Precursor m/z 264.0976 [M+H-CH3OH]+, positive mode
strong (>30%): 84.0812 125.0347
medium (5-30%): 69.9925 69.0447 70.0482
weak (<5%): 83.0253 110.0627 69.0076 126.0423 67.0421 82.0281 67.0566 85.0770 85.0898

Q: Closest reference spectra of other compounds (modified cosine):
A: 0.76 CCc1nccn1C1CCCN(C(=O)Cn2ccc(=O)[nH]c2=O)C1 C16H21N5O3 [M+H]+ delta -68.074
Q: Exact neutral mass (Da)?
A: 295.1168
Q: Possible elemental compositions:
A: C11H19F2N3O2S (-0.2 ppm), C13H17N3O5 (-1.0 ppm), C19H15F2N (-2.4 ppm), C7H15F2N9S (+8.9 ppm); 29 CHNOPSFCl formulas within 10 ppm
Q: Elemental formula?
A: C13H17N3O5
Q: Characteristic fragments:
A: 84.0812 = tetrahydropyridinium (piperidine type)
Q: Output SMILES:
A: N1(C(=O)C(=O)Nc2cc(C)on2)CCCCC1C(=O)OC
Q: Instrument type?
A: Bruker timsTOF Pro 2
Q: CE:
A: 40 eV
Q: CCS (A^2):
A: 152.6
